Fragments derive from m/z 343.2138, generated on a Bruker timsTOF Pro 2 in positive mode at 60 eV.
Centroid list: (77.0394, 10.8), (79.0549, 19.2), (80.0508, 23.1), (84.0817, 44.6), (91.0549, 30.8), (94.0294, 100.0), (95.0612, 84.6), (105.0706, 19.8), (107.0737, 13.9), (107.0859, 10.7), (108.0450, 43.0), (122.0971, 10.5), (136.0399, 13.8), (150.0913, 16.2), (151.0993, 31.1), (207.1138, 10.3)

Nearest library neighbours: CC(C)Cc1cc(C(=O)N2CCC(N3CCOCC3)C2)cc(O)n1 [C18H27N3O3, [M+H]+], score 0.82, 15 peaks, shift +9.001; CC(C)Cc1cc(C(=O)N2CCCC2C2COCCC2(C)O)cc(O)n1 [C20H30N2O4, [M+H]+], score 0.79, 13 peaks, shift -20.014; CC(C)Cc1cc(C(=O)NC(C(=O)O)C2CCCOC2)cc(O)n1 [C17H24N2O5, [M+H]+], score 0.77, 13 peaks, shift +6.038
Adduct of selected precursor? [M+H]+
Elemental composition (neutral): C19H26N4O2
Identify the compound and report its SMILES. CC(C)Cc1cc(C(=O)N2CCC(Cc3cnn(C)c3)C2)cc(O)n1
What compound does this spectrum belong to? 4-{3-[(1-methyl-1H-pyrazol-4-yl)methyl]pyrrolidine-1-carbonyl}-6-(2-methylpropyl)pyridin-2-ol
